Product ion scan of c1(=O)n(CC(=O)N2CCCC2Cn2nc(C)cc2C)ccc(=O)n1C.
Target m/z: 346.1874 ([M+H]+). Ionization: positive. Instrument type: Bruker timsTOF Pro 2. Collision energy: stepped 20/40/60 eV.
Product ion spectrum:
82.0291	25
84.0812	10
112.0762	7
139.0508	25
165.1031	2
167.0459	8
180.1506	11
193.0980	30
250.1196	96
346.1881	100
CCS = 176.6
